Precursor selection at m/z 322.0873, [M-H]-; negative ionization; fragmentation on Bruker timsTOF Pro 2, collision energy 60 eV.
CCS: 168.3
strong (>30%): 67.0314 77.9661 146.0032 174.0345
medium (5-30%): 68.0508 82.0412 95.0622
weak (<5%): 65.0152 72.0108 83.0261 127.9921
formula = C14H17N3O4S
groups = carboxylic acid; sulfonamide; benzene ring; pyrazole
smiles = CCn1nccc1S(=O)(=O)NC(Cc1ccccc1)C(=O)O
name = (2R)-2-(1-ethyl-1H-pyrazole-5-sulfonamido)-3-phenylpropanoic acid
